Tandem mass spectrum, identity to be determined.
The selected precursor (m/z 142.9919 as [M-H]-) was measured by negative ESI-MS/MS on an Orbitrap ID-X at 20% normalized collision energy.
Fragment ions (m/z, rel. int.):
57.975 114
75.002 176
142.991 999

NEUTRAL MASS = 143.9993
FRAGMENTS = 75.002 CH3N2S-; 57.975 CNS-
FORMULA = C4H4N2O2S
RDBE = 4
GROUPS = lactam, thiol
SMILES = O=C1CC(=O)NC(S)=N1
NAME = 2-THIOBARBITURIC ACID
